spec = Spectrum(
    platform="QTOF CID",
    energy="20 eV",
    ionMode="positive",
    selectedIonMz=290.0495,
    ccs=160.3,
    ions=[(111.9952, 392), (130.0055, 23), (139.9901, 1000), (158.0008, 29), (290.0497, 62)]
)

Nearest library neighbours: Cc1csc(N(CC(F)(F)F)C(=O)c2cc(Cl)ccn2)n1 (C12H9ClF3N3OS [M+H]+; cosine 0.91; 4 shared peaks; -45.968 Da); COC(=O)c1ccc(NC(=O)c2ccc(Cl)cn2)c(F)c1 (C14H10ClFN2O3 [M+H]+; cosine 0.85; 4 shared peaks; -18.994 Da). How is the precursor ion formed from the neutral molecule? [M+H]+. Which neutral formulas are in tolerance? C15H7N5S (0.0 ppm), C14H9ClFN3O (+1.4 ppm), C7H17ClN3O3PS (+1.9 ppm), C10H10F2N3O3P (-1.9 ppm), C11H9F2NO6 (+8.4 ppm); 47 CHNOPSFCl formulas within 10 ppm. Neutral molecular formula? C14H9ClFN3O. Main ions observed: 139.9901 C6H3ClNO+, 111.9952 C5H3ClN+. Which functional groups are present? amide, nitrile, benzene ring, pyridine, aryl fluoride, aryl chloride. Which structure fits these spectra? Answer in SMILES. CN(C(=O)c1ccc(Cl)cn1)c1ccc(F)cc1C#N.
